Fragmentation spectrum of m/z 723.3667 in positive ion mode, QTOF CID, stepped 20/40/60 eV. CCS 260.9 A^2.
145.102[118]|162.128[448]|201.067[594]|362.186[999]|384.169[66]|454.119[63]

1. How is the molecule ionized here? [2M+H]+
2. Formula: C22H23N3O2
3. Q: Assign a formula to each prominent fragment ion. 362.186 C22H24N3O2+, 201.067 C11H9N2O2+, 162.128 C11H16N+
4. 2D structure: Cc1ccc(C2CCCN2C(=O)CCc2nc3ccccc3c(=O)[nH]2)cc1
